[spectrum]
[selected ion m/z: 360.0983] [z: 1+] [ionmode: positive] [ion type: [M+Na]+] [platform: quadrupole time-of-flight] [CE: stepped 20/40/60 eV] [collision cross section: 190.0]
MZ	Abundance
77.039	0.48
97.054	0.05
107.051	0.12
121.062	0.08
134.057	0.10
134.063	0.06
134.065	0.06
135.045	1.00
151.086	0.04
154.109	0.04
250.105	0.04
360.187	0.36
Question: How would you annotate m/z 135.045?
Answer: C8H7O2+
Question: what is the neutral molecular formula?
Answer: C15H19N3O4S
Question: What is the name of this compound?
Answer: 4-(1-ethyl-3,5-dimethyl-1H-pyrazole-4-sulfonamido)-2-methylbenzoic acid
Question: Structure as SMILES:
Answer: CCn1nc(C)c(S(=O)(=O)Nc2ccc(C(=O)O)c(C)c2)c1C
